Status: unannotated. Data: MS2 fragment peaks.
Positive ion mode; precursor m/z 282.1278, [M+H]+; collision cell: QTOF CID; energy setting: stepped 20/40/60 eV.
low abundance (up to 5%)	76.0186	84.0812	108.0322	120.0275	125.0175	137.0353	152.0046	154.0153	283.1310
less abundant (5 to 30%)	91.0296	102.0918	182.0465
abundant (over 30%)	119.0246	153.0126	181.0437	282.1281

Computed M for [M+H]+: 282.1278 - 1.0073 = 281.1205
Candidates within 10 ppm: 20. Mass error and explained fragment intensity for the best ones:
C11H13F2N7 +1.7 ppm, 4%
C13H19N3O2S +2.6 ppm, 94%
C12H21ClFNO3 +4.0 ppm, 44%
C10H18ClF2N5 -4.8 ppm, 16%
C8H20ClN7S +5.6 ppm, 44%
Preferred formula C13H19N3O2S -- +2.6 ppm, RDBE 6, strongest fragment support.
Peak-by-peak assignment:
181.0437 C8H9N2OS+, loss of C5H11NO
153.0126 C6H5N2OS+, loss of C7H15NO
119.0246 C6H3N2O+, loss of C7H17NOS
102.0918 C5H12NO+, loss of C8H8N2OS
91.0296 C5H3N2+, loss of C8H17NO2S
Fragment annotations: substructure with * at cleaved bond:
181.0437 *C(=O)Nc1ccc(SCC)nc1
153.0126 *Sc1ccc(NC(*)=O)cn1
119.0246 *C(=O)Nc1ccc(*)nc1
102.0918 *N1CCCC(O)C1
The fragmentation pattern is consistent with CCSc1ccc(NC(=O)N2CCCC(O)C2)cn1, formula C13H19N3O2S.
